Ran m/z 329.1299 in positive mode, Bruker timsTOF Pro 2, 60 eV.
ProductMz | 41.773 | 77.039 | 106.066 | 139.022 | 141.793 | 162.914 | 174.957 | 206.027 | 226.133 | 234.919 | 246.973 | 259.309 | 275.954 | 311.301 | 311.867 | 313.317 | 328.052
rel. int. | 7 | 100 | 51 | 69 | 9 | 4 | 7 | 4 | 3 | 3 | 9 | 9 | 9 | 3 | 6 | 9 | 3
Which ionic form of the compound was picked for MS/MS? [M+H]+. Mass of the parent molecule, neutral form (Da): 328.1223. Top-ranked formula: C18H17FN2O3. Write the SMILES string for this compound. Cc1ccc(C(=O)NC2CC2)cc1NC(=O)c1c(O)cccc1F. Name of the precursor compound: N-cyclopropyl-3-(2-fluoro-6-hydroxybenzamido)-4-methylbenzamide.
